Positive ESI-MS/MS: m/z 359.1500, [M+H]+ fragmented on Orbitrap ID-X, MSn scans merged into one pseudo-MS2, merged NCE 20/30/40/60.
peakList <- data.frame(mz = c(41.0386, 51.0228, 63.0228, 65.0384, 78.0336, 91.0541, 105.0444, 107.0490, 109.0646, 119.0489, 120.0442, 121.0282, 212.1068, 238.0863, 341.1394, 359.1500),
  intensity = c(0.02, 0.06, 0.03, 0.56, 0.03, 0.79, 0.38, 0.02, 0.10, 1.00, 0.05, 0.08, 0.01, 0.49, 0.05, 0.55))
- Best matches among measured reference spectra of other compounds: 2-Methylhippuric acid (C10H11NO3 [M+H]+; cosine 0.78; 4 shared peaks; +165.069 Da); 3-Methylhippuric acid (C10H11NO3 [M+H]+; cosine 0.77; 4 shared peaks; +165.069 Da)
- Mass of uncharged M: 358.1430
- Elemental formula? C21H18N4O2
- Main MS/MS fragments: 341.1394 C21H17N4O+, 238.0863 C15H12NO2+, 119.0489 C8H7O+, 105.0444 C6H5N2+, 91.0541 C7H7+
- Losses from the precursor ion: H2O (water) to 341.1394
- Propose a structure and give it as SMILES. c1(C=NNC(=O)c2ccc(NC(=O)c3cccc(C)c3)cc2)cccnc1
